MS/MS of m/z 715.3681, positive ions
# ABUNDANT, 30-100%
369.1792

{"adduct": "[2M+Na]+", "neutral_mass": "346.1893", "formula": "C19H26N2O4", "instrument": "Bruker timsTOF Pro 2", "collision_energy": "20/40/60 eV combined", "ccs": "265.9"}
